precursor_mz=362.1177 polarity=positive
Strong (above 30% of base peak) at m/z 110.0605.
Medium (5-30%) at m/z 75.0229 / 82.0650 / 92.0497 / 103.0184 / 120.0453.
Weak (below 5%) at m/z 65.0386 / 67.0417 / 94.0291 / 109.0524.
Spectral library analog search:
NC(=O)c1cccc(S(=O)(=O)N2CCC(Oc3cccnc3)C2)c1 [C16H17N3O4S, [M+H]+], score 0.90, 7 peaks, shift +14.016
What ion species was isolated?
[M+H]+
Possible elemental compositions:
C17H19N3O4S (+2.2 ppm), C19H21Cl2N3 (-2.3 ppm), C15H16FN7OS (-4.7 ppm), C9H15F4N7O4 (-4.8 ppm), C14H15N7O5 (-8.4 ppm); 94 CHNOPSFCl formulas within 10 ppm
Molecular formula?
C17H19N3O4S
Substructure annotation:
amide, sulfonamide, benzene ring, pyridine, pyrrolidine
Output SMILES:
O=S(=O)(c1cccc(C(N)=O)c1)N1CCC(Oc2cccnc2C)C1
Which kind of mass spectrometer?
Bruker timsTOF Pro 2
Collision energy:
60 eV
Collision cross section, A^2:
171.9
